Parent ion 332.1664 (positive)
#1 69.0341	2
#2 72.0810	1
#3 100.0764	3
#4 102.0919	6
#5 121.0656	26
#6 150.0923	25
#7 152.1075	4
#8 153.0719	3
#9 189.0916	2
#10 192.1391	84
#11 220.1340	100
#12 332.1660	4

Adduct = [M+H]+
Neutral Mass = 331.1584
Formula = C19H22FNO3
Groups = amide, phenol, benzene ring, aryl fluoride
Smiles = CN(CCc1ccccc1O)C(=O)C(C)(C)Oc1ccc(F)cc1
Instrument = Bruker timsTOF Pro 2
Collision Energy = 20 eV
Ccs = 174.2
